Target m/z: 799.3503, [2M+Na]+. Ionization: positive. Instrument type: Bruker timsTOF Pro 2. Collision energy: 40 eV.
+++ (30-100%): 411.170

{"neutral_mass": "388.1798", "formula": "C21H25FN2O4"}
